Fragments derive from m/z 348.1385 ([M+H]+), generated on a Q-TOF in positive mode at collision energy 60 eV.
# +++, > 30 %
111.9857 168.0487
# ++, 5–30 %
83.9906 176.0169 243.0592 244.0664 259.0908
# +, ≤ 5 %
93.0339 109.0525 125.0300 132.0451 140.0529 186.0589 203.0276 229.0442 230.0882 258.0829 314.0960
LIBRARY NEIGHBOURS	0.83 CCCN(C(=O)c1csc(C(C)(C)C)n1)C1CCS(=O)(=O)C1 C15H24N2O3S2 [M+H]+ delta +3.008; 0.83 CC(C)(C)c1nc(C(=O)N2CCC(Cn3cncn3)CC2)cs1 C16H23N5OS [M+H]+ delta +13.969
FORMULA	C17H21N3O3S
RDBE	9
SMILES	CC(C)(C)c1nc(C(=O)Nc2ccc(OCCC(N)=O)cc2)cs1
